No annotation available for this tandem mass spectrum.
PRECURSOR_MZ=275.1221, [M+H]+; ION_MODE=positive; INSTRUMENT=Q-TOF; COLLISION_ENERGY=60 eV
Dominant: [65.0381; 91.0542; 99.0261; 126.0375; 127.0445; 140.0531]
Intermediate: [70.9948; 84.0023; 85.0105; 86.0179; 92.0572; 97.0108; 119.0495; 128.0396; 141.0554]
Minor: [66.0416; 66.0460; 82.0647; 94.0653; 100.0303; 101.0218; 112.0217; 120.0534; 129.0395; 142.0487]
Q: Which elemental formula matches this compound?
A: C15H18N2OS
Q: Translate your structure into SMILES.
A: Cc1ccc(C(=O)NCCc2sc(C)nc2C)cc1
